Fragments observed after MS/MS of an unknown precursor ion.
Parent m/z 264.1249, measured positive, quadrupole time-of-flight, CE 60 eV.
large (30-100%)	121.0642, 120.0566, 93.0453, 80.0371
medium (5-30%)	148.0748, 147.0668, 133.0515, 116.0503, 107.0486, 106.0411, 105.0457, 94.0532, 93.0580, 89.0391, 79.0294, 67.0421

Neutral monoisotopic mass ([M+H]+): 264.1249 - 1.0073 = 263.1176 Da
10 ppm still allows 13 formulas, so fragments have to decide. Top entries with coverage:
C15H13N5 +2.0 ppm, 100%
C12H14FN5O -2.3 ppm, 100%
C7H17N7O2S +4.5 ppm, 55%
C14H18ClN3 -4.9 ppm, 91%
Candidate C15H13N5 preferred (+2.0 ppm, RDBE 12); candidates such as C12H14FN5O achieve the same coverage only with more heteroatom kinds.
My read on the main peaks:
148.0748 C7H8N4+, loss of C8H6N
147.0668 C7H7N4+, loss of C8H7N
133.0515 C6H5N4+, loss of C9H9N
120.0566 C6H6N3+, loss of C9H8N2
116.0503 C8H6N+, loss of C7H8N4
89.0391 C7H5+, loss of C8H9N5
Which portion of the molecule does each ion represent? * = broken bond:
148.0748 *Nc1cnc2[nH]nc(C)c2c1
147.0668 *Nc1cnc2[nH]nc(C)c2c1
133.0515 *Nc1cnc2[nH]nc(*)c2c1
120.0566 *c1cnc2[nH]nc(*)c2c1
It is 3-[({3-methyl-1H-pyrazolo[3,4-b]pyridin-5-yl}amino)methyl]benzonitrile, C15H13N5; SMILES string Cc1n[nH]c2ncc(NCc3cccc(C#N)c3)cc12.
